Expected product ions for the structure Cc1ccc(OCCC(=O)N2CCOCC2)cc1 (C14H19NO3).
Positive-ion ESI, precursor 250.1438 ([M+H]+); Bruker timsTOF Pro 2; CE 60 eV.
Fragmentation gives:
{"ions": [[70.030,14.1],[70.066,6.3],[77.040,8.9],[88.076,16.2],[91.055,100.0],[93.071,2.6],[114.056,15.6],[114.093,14.0],[142.087,2.5]]}
